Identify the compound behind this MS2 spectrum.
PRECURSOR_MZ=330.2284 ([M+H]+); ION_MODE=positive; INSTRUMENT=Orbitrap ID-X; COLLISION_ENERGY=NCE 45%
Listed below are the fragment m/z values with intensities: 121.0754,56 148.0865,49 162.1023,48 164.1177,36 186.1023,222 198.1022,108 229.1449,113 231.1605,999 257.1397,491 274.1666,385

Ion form [M+H]+; neutral M computed as 330.2284 - 1.0073 = 329.2211.
How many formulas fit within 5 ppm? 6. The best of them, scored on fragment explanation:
C18H35NS2 +0.1 ppm, 35%
C18H27N5O -1.3 ppm, 100%
C10H29ClFN9 -2.2 ppm, 35%
C15H28FN5O2 -4.8 ppm, 19%
The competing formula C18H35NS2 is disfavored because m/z 231.1605, explained by C18H27N5O as C13H19N4+, is not a subformula ion of it.
C18H27N5O is favoured by the fragmentation data (-1.3 ppm; RDBE 8).
Consistent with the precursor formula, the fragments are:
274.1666 C14H20N5O+, loss of butene (C4H8)
257.1397 C14H17N4O+, loss of C4H11N
231.1605 C13H19N4+, loss of C5H9NO
229.1449 C13H17N4+, loss of C5H11NO
186.1023 C11H12N3+, loss of C7H16N2O
Annotated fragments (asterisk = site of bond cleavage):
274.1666 *NC(=O)N1CC2CN(c3ccc(C4CC4)nn3)CC2C1
257.1397 *C(=O)N1CC2CN(c3ccc(C4CC4)nn3)CC2C1
231.1605 *N1CC2CN(c3ccc(C4CC4)nn3)CC2C1
229.1449 *N1CC2CN(c3ccc(C4CC4)nn3)CC2C1
Confirmed: CC(C)(C)NC(=O)N1CC2CN(c3ccc(C4CC4)nn3)CC2C1 (C18H27N5O).
